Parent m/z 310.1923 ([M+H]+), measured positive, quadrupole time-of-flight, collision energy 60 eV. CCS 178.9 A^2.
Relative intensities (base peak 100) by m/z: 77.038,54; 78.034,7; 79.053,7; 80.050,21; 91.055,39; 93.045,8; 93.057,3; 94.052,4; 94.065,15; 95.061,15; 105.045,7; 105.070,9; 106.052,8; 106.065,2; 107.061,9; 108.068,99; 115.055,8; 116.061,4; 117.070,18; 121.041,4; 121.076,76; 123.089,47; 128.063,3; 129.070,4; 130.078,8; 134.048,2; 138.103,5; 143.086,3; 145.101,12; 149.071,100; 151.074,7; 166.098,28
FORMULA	C19H23N3O
SMILES	CCc1nnc(C)cc1C(=O)NC1(C)CCCc2ccccc21
NAME	3-ethyl-6-methyl-N-(1-methyl-1,2,3,4-tetrahydronaphthalen-1-yl)pyridazine-4-carboxamide
